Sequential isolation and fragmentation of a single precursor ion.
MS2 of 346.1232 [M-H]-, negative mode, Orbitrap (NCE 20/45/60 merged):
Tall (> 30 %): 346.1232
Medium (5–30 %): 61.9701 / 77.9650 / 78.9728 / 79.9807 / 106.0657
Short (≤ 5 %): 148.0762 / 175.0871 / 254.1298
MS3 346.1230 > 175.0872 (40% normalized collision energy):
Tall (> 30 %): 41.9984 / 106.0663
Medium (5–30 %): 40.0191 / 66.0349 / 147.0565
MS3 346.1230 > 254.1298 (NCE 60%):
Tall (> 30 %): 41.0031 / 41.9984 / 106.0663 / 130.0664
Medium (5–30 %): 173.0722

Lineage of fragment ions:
C17H20N3O3S- -(C7H9NO2S)-> C10H11N2O-
Q: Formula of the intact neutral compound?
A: C17H21N3O3S
Q: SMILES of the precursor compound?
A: Cc1c(C(=O)N2CCCC2c2cccn2C)cccc1S(N)(=O)=O
